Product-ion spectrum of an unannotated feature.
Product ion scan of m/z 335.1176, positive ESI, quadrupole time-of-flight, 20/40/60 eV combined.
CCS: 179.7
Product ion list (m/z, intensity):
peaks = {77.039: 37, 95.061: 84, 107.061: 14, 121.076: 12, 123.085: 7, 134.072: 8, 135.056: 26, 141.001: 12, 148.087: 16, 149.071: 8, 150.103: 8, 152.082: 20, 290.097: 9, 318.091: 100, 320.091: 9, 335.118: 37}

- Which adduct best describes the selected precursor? [M+H]+
- Based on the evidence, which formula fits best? C15H18N4O3S
- Compound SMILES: Cn1cc(C2CN(S(=O)(=O)c3ccccc3)CC2C(N)=O)cn1
